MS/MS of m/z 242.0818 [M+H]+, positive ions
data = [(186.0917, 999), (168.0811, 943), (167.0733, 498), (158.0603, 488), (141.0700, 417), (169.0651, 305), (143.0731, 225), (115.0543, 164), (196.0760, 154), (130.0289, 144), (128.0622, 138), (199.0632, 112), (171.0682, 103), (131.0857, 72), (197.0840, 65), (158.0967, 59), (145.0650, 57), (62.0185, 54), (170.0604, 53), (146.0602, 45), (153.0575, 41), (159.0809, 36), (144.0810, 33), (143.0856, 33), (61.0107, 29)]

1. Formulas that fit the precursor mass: C9H14F3NOS (-1.2 ppm), C6H13ClFN5O2 (+1.4 ppm), C14H11NO3 (+2.6 ppm); 8 CHNOPSFCl formulas within 5 ppm
2. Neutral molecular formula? C14H11NO3
3. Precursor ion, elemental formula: C14H12NO3+
4. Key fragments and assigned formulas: 186.0917 C12H12NO+; 168.0811 C12H10N+; 167.0733 C12H9N+; 158.0603 C10H8NO+; 141.0700 C11H9+
5. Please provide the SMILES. c1cccc2c1C(=O)C(=O)C1=C2NC(=O)C1(C)C
6. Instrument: Orbitrap ID-X
7. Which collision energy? NCE 60
